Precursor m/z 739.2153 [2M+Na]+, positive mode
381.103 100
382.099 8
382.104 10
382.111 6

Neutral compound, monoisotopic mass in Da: 358.1140
Top-ranked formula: C16H17F3N2O4
Total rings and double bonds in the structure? 8
Instrument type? Bruker timsTOF Pro 2
Which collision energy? 20 eV
Collision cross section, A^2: 253.8
